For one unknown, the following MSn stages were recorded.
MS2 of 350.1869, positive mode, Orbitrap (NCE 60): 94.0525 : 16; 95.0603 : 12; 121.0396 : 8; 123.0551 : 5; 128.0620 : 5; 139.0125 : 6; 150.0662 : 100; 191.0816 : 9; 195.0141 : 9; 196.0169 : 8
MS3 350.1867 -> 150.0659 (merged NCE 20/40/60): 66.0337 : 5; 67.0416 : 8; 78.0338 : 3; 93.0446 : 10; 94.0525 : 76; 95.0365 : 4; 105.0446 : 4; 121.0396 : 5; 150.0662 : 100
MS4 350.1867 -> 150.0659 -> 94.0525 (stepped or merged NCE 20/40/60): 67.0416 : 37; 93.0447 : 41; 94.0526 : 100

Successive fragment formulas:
C21H24N3O2+ -(C14H16O)-> C7H8N3O+ -(C2H2NO)-> C5H6N2+
Q: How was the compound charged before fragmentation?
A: [M+H-H2O]+
Q: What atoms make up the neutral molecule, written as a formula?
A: C21H25N3O3
Q: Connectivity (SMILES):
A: CC(C)C(=O)Nc1cc(C(=O)N2CCC(O)(c3ccccc3)CC2)ccn1
